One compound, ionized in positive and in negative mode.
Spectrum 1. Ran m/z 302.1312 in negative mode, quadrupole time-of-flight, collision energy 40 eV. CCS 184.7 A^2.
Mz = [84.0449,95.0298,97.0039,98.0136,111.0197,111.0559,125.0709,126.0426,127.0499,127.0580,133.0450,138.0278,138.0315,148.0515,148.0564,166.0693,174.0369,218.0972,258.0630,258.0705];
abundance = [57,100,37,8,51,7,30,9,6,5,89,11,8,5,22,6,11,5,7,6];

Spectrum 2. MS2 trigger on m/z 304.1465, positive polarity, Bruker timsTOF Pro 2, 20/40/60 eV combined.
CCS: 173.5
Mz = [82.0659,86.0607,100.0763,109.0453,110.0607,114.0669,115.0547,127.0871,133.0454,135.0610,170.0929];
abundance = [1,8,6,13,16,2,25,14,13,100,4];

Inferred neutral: 303.1385 from 302.1312 as [M-H]-, 303.1392 from 304.1465 as [M+H]+
1. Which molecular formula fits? C16H18FN3O2
2. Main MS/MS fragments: from the [M+H]+ precursor, 135.0610 C9H8F+; 133.0454 C9H6F+; 127.0871 C6H11N2O+; 115.0547 C9H7+; 109.0453 C7H6F+
3. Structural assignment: CCc1onc(C)c1NC(=O)NC1CCc2cc(F)ccc21
